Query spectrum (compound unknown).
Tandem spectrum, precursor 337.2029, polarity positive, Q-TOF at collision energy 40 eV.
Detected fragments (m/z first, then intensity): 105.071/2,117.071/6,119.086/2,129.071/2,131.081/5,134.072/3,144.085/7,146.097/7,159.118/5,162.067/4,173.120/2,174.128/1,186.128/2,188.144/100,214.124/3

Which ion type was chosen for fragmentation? [M+H]+
Monoisotopic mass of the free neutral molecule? 336.1950
Formula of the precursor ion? C20H25N4O+
What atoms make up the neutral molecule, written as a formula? C20H24N4O
Ring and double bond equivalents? 11
Substructure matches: tertiary amine, benzene ring, pyrazole
Any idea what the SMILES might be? CC(C)c1cccc2c1CCN(Cc1cc(-c3cnn(C)c3)no1)C2
